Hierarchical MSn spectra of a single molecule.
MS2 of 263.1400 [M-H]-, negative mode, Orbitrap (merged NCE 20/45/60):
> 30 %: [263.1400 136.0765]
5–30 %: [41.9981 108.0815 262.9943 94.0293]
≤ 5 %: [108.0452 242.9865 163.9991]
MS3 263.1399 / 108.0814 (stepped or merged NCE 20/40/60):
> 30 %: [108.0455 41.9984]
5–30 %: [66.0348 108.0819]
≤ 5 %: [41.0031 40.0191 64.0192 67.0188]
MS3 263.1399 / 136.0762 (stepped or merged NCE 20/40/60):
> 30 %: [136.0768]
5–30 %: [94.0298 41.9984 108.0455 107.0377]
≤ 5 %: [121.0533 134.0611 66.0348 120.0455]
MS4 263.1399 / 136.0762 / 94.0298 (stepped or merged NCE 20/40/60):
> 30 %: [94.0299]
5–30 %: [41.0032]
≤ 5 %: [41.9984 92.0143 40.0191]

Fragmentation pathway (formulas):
C14H19N2O3-, minus C7H9NO3 gives C7H10N-
C14H19N2O3-, minus C6H9NO2 gives C8H10NO-, minus C3H6 gives C5H4NO-
1. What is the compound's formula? C14H20N2O3
2. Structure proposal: CC(C)c1cc(C(=O)NC2(C)CCOC2)cc(=O)[nH]1
